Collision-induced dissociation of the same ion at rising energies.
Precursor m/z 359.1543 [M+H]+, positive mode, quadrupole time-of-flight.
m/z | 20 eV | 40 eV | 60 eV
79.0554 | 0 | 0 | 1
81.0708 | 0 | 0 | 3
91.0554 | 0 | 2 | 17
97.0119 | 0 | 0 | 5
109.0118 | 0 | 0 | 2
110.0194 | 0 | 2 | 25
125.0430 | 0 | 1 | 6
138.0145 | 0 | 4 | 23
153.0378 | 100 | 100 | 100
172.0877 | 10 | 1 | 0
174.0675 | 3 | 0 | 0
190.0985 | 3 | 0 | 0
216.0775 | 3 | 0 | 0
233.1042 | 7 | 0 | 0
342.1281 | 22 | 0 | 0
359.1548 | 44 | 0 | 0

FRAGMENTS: 342.1281 C18H20N3O2S+; 153.0378 C8H9OS+; 110.0194 C6H6S+
FORMULA: C18H22N4O2S
SMILES: CCc1sc(C(=O)N2CCN(c3ncccc3C(N)=O)CC2)cc1C
NAME: 2-[4-(5-ethyl-4-methylthiophene-2-carbonyl)piperazin-1-yl]pyridine-3-carboxamide
